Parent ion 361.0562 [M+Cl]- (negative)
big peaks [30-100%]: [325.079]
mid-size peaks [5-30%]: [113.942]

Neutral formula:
C13H18N4O2S2
Parent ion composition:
C13H18ClN4O2S2-
Top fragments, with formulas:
325.079 C13H17N4O2S2-
Which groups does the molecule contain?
sulfonamide; benzene ring; piperidine; thiazole
Write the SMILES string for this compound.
NS(=O)(=O)NCC1CCCN(c2nc3ccccc3s2)C1
Instrument:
Orbitrap ID-X
CE:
20% (normalized)
